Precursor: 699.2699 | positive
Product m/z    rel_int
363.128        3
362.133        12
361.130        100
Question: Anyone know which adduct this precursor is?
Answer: [2M+Na]+
Question: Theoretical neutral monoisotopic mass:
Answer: 338.1397
Question: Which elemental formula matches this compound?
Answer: C17H23ClN2O3
Question: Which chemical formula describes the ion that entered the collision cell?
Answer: C34H46Cl2N4NaO6+
Question: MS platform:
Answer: Bruker timsTOF Pro 2
Question: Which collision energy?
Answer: 40 eV
Question: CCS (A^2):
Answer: 256.4
